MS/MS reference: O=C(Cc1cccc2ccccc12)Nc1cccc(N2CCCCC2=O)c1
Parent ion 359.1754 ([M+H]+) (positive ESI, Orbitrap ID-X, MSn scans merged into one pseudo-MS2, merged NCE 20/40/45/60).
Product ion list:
DOMINANT:
115.0541, 141.0698, 191.1178, 359.1752
INTERMEDIATE:
55.0541, 63.0228, 65.0385, 82.0650, 89.0385, 91.0541, 92.0493, 147.0915, 174.0914, 341.1646
MINOR:
93.0572, 110.0599, 121.0759, 130.0650, 132.0443, 132.0681
